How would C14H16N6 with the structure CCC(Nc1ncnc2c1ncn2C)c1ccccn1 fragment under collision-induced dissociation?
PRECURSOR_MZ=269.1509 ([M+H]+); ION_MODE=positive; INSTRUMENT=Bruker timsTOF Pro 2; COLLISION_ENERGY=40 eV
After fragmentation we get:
78.034 5 C5H4N+
92.050 38 C6H6N+
108.056 3
118.066 3 C8H8N+
120.081 100 C8H10N+
123.067 2
133.052 9 C6H5N4+
150.078 30 C6H8N5+
